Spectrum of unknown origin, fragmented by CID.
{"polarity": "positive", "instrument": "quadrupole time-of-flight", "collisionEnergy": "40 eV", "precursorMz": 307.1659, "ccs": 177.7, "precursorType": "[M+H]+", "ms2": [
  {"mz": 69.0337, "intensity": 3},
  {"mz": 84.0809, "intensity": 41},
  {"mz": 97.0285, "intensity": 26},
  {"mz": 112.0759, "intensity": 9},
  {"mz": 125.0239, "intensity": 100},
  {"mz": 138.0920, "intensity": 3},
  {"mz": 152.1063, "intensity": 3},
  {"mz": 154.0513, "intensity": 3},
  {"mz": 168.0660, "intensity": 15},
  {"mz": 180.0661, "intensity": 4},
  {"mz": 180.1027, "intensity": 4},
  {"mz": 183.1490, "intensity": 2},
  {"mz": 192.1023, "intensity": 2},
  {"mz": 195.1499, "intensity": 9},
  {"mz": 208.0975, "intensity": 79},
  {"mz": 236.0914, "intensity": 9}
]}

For [M+H]+ the neutral molecule weighs 307.1659 - 1.0073 = 306.1586.
How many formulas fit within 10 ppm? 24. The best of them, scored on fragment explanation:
C16H22N2O4 +2.2 ppm, 100%
C11H23ClN6O2 +5.0 ppm, 98%
C10H23N6O3P +5.5 ppm, 99%
C9H19FN8O3 +7.2 ppm, 99%
On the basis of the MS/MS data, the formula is C16H22N2O4 (+2.2 ppm; 7 rings and double bonds).
How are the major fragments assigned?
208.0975 C11H14NO3+, loss of C5H9NO
168.0660 C8H10NO3+, loss of C8H13NO
125.0239 C6H5O3+, loss of C10H18N2O
97.0285 C5H5O2+, loss of C11H18N2O2
84.0809 C5H10N+, loss of C11H13NO4; tetrahydropyridinium (piperidine type)
Possible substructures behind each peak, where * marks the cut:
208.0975 *C1CCCN(Cc2cc(=O)c(O)co2)C1
125.0239 *Cc1cc(=O)c(O)co1
97.0285 *c1cc(=O)c(*)co1
84.0809 *C1CCCN(*)C1
The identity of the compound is O=C(NCC1CC1)C1CCCN(Cc2cc(=O)c(O)co2)C1, formula C16H22N2O4.
Stereochemical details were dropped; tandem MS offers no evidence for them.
